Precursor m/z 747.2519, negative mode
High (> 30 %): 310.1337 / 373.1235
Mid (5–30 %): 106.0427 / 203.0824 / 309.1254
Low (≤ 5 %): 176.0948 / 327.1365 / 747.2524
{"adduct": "[2M-H]-", "formula": "C19H22N2O4S", "precursor_ion": "C38H43N4O8S2-", "fragments": "309.1254 C18H17N2O3-, 203.0824 C11H11N2O2-", "smiles": "CS(=O)Cc1ccc(CNC(=O)CNC(=O)Cc2ccc(O)cc2)cc1", "name": "2-[2-(4-hydroxyphenyl)acetamido]-N-{[4-(methanesulfinylmethyl)phenyl]methyl}acetamide", "instrument": "Bruker timsTOF Pro 2", "collision_energy": "stepped 20/40/60 eV", "ccs": "249.0"}
